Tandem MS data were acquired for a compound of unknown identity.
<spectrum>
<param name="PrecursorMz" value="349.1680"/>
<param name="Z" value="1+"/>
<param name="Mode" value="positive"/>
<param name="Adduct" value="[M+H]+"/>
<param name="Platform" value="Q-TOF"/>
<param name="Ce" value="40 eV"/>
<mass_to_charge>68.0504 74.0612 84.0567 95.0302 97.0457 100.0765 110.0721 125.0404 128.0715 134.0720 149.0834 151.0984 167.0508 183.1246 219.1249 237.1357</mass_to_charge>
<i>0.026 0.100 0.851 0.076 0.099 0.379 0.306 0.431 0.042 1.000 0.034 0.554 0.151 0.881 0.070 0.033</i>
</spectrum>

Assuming [M+H]+, what neutral mass results? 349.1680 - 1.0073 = 348.1607 Da.
Considering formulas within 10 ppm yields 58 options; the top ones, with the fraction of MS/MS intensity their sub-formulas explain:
C14H22F2N4O4 -0.5 ppm, 100%
C15H26FN2O4P -2.0 ppm, 100%
C17H21FN4O3 +2.7 ppm, 100%
C11H22FN8O2P +5.7 ppm, 100%
Fragment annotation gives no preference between C17H21FN4O3 and C14H22F2N4O4; C17H21FN4O3 is the formula (+2.7 ppm, RDBE 9).
Main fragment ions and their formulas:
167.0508 C9H8FO2+, loss of C8H14N4O
125.0404 C7H6FO+, loss of C10H16N4O2
100.0765 C5H10NO+, loss of C12H12FN3O2
84.0567 C3H6N3+, loss of C14H16FNO3
74.0612 C3H8NO+, loss of C14H14FN3O2
Substructure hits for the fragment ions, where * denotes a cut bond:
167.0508 *C(=O)CCOc1ccc(F)cc1
125.0404 *COc1ccc(F)cc1
100.0765 *C1CC(OC)CN1*
84.0567 *c1nc(C)n[nH]1
The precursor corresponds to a C17H21FN4O3 species with structure C(COc1ccc(F)cc1)C(=O)N1CC(OC)CC1c1nc(C)n[nH]1.
